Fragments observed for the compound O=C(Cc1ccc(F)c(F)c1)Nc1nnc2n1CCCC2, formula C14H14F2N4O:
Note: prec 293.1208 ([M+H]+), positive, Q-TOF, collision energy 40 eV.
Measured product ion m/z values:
big peaks:
139.0983 [C6H11N4+]
mid-size peaks:
127.0358 [C7H5F2+], 97.0509 [C3H5N4+]
small peaks:
98.0584
CCS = 165.2
